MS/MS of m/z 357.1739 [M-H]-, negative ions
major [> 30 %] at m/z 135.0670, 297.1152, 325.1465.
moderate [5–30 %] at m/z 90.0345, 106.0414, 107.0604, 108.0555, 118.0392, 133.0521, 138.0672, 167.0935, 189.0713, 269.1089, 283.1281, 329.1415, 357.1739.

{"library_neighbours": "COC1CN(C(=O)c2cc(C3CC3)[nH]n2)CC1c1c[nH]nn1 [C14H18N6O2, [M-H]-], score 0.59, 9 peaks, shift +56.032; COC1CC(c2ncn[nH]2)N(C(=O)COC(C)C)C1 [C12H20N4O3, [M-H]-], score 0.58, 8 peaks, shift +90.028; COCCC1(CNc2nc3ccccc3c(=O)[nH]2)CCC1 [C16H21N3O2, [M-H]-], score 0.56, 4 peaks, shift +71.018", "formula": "C19H23FN4O2", "fragments": "329.1415 C17H18FN4O2-, 325.1465 C18H18FN4O-, 297.1152 C16H14FN4O-, 167.0935 C7H11N4O-, 135.0670 C6H7N4-, 118.0392 C6H4N3-, 107.0604 C6H7N2-, 106.0414 C5H4N3-", "groups": "amide; methoxy; benzene ring; pyrrolidine; aryl fluoride", "smiles": "COC1CN(C(=O)C2(Cc3cccc(F)c3)CCC2)CC1c1c[nH]nn1", "instrument": "Bruker timsTOF Pro 2", "collision_energy": "40 eV", "ccs": "194.3"}
